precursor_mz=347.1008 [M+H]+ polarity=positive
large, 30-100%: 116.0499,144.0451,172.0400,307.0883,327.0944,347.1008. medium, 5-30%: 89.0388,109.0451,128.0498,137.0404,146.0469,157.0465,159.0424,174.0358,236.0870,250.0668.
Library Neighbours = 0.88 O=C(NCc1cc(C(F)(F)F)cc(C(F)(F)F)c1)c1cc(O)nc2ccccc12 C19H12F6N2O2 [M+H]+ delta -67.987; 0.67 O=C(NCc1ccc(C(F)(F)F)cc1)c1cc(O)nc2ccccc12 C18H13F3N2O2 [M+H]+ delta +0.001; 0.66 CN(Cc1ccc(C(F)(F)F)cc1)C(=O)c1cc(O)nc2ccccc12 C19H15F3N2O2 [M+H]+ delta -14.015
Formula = C18H13F3N2O2
Fragments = 327.0944 C18H13F2N2O2+; 307.0883 C18H12FN2O2+; 172.0400 C10H6NO2+; 159.0424 C8H6F3+; 128.0498 C9H6N+; 116.0499 C8H6N+; 109.0451 C7H6F+; 89.0388 C7H5+
Neutral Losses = FH (hydrogen fluoride) to 327.0944
Smiles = O=C(NCc1cccc(C(F)(F)F)c1)c1cc(=O)[nH]c2ccccc12
Instrument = Bruker timsTOF Pro 2
Collision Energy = 20/40/60 eV combined
Ccs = 179.0
